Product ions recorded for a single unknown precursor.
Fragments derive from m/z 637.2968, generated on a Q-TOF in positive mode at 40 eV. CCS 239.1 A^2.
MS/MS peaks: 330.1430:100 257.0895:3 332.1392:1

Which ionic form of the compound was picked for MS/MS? [2M+Na]+. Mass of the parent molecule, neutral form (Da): 307.1532. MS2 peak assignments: 330.1430 C15H21N3NaO4+, 257.0895 C12H14N2NaO3+. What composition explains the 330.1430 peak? C15H21N3NaO4+. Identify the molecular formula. C15H21N3O4. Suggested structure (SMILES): CNC(=O)CC1(O)CCCN(C(=O)c2cccnc2OC)C1.
